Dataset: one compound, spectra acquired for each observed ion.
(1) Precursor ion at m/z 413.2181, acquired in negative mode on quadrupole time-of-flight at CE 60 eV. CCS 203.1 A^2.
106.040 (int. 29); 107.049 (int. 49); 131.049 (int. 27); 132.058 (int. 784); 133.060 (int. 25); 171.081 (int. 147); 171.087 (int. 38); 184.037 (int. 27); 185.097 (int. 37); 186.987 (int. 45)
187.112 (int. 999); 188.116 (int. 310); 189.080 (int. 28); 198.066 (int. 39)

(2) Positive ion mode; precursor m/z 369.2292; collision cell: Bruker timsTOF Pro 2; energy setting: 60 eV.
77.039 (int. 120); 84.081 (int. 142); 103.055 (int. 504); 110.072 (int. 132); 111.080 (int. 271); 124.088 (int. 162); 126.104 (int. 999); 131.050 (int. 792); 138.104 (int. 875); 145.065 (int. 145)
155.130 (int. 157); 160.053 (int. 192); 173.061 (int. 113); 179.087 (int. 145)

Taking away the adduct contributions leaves 368.2199 from 413.2181 as [M+HCOO]-, 368.2219 from 369.2292 as [M+H]+.
FORMULA	C21H28N4O2
FRAGMENTS	from the [M+H]+ precursor, 138.104 C7H12N3+; 131.050 C9H7O+; 126.104 C6H12N3+; 111.080 C7H11O+; 103.055 C8H7+
SMILES	CC(C)c1nnc(CNC(=O)C2CC23CC(C)(C)Oc2ccccc23)n1C
